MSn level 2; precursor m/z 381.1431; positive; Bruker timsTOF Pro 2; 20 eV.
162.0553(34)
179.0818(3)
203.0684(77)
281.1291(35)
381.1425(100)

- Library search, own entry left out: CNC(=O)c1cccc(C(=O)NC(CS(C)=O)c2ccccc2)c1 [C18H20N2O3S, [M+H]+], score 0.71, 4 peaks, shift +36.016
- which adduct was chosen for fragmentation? [M+H]+
- Exact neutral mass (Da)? 380.1348
- Which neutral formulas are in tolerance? C18H24ClF3O3 (-2.1 ppm), C11H18F2N8O5 (-2.6 ppm), C19H19F3N2O3 (+2.8 ppm), C12H27F2N2O5PS (+3.1 ppm), C17H30ClO3PS (+4.3 ppm); 127 CHNOPSFCl formulas within 10 ppm
- Which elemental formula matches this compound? C19H19F3N2O3
- Formula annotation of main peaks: 203.0684 C10H10F3O+; 162.0553 C9H8NO2+
- Structure, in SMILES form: CC(=O)Nc1ccc(C(=O)NCc2ccc(COCC(F)(F)F)cc2)cc1
